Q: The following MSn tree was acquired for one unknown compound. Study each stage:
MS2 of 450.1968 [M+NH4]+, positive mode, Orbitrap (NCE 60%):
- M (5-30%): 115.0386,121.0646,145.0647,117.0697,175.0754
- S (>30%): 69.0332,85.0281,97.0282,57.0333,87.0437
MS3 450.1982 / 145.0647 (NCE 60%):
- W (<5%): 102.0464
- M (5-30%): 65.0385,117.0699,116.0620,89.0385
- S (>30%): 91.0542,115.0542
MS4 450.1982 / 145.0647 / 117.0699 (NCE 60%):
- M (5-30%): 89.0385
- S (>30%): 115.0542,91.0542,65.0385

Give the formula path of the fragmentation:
C19H32NO11+, minus C9H23NO10 gives C10H9O+, minus CO gives C9H9+
1. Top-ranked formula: C19H28O11
2. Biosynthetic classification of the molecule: Shikimates and Phenylpropanoids; Phenylethanoids (C6-C2); Phenylethanoids
3. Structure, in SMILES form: OCC1OC(OCCc2ccc(O)cc2)C(OC2OCC(O)(CO)C2O)C(O)C1O
4. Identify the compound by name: Darendoside A
5. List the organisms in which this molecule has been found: Scutellaria orientalis, Ajuga decumbens
